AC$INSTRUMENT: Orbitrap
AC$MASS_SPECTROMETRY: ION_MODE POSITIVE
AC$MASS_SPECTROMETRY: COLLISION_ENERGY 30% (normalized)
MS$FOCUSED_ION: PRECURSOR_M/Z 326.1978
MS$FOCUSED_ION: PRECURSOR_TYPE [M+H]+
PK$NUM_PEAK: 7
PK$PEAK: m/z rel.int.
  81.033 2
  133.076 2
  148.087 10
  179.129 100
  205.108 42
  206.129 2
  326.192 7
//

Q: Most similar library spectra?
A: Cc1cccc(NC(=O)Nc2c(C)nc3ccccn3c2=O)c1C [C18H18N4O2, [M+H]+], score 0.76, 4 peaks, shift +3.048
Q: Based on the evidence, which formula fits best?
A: C18H23N5O
Q: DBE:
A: 10
Q: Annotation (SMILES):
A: Cc1ccc(NC(=O)NCc2nccc(N3CCCC3)n2)c(C)c1
